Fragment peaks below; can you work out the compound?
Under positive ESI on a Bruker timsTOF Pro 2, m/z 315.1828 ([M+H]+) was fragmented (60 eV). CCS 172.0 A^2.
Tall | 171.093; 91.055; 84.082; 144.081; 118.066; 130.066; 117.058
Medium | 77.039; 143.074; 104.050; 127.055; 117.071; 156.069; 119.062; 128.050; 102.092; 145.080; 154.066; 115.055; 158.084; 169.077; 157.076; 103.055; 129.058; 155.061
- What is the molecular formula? C17H22N4O2
- Top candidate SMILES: c1(CCNC(=O)N2CCCC(O)C2)ccn(-c2ccccc2)n1
- What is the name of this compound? 3-hydroxy-N-[2-(1-phenyl-1H-pyrazol-3-yl)ethyl]piperidine-1-carboxamide
